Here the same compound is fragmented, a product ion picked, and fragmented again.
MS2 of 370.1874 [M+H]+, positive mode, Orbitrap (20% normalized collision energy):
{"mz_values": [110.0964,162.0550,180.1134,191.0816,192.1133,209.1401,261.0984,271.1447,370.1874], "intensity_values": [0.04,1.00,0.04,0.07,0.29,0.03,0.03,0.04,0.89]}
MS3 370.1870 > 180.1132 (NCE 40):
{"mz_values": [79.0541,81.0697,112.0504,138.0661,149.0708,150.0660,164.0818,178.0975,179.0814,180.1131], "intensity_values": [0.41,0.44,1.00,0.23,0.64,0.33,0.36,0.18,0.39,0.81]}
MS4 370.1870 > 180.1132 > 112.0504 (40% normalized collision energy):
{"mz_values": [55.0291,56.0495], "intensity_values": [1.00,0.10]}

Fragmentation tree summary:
C19H24N5O3+ -(C10H10N2O2)-> C9H14N3O+ -(C5H8)-> C4H6N3O+
Q: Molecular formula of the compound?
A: C19H23N5O3
Q: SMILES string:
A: Cn1c(C2C(C3CC3)CCN2C(=O)c2cnc3c(c2)CCOC3)n[nH]c1=O
